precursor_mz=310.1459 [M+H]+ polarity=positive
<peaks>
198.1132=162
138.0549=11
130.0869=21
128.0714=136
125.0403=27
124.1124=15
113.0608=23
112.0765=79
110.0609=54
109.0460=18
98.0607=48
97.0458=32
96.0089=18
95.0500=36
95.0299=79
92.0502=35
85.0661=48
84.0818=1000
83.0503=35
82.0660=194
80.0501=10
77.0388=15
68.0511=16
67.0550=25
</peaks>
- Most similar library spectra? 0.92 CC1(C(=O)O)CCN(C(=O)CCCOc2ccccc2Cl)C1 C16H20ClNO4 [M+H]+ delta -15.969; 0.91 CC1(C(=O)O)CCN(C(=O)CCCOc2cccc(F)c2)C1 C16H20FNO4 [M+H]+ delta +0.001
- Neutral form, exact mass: 309.1376
- What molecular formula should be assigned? C16H20FNO4
- Assign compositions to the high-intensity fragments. 128.0714 C6H10NO2+; 112.0765 C6H10NO+; 98.0607 C5H8NO+; 95.0299 C6H4F+; 85.0661 C5H9O+; 84.0818 C5H10N+; 83.0503 C5H7O+; 82.0660 C5H8N+
- Structure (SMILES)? CC1(C(=O)O)CCN(C(=O)CCCOc2ccc(F)cc2)C1
- Instrument: Bruker timsTOF Pro 2
- Collision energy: 60 eV
- CCS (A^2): 174.1
